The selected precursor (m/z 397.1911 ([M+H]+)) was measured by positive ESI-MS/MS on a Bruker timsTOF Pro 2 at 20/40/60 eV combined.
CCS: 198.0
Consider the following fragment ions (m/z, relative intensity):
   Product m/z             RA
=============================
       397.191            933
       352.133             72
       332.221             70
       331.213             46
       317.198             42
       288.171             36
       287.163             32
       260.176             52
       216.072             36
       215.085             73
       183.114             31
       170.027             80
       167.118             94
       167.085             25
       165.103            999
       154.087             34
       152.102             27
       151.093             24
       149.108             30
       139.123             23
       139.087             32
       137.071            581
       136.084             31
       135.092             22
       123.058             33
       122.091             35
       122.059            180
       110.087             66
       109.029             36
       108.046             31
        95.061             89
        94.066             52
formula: C18H28N4O4S
smiles: CCn1nc(C(C)C)cc1C(=O)N1CC2(C1)C(C(=O)N(C)C)CCS2(=O)=O
